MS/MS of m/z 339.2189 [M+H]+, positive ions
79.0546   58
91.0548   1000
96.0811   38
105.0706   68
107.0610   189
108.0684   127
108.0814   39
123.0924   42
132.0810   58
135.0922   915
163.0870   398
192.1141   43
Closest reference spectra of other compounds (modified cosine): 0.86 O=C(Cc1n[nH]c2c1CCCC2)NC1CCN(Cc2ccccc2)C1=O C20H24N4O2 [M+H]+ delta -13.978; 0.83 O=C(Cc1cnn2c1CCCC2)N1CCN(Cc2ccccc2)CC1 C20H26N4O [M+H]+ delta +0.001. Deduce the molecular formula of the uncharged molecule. C20H26N4O. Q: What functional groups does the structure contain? amide, tertiary amine, benzene ring, piperazine, imidazole. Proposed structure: O=C(Cn1cnc2c1CCCC2)N1CCN(Cc2ccccc2)CC1. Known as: 1-(4-benzylpiperazin-1-yl)-2-(4,5,6,7-tetrahydro-1H-1,3-benzodiazol-1-yl)ethan-1-one. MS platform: Bruker timsTOF Pro 2. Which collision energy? 60 eV. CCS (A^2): 193.7.
